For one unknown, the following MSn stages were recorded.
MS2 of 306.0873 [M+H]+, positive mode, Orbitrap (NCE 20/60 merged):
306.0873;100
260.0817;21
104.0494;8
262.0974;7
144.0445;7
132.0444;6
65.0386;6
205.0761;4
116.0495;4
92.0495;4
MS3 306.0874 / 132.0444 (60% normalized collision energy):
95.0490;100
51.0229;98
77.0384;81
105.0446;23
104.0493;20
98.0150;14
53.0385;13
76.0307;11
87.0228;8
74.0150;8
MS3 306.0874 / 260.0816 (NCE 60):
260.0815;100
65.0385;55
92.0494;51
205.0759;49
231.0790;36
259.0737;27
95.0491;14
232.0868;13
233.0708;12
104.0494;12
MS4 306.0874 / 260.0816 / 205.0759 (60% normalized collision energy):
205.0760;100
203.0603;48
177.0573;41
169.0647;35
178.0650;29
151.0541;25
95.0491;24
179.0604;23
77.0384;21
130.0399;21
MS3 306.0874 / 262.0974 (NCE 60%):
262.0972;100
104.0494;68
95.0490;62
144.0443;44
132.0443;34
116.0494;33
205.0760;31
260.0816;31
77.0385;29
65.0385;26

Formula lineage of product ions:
C17H12N3O3+, minus CH2O2 gives C16H10N3O+, minus C2HNO gives C14H9N2+
C17H12N3O3+, minus CO2 gives C16H12N3O+
1. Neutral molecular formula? C17H11N3O3
2. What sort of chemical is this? Benzoic acids and derivatives
3. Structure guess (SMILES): c1nc(Nc2cccc(C(=O)O)c2)c2oc3ccccc3c2n1
